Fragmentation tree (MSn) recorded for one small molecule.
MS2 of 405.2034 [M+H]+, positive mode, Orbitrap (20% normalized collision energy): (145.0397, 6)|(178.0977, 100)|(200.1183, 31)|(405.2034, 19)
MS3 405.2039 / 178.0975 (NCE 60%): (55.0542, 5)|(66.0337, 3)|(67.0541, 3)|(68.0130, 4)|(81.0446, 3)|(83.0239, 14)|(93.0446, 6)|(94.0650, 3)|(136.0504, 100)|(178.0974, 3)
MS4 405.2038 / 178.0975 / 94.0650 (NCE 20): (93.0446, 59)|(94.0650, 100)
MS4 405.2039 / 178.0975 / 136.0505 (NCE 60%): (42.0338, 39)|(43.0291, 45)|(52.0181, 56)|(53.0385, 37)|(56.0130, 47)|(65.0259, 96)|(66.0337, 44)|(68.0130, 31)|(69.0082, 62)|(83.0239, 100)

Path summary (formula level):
C22H25N6O2+, minus C13H13N3O gives C9H12N3O+, minus C3H6 gives C6H6N3O+
Q: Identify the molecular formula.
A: C22H24N6O2
Q: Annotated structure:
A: Cn1nc2c(c1NC(=O)C(=O)N1CCc3c(cnn3-c3ccccc3)C1)CCCC2
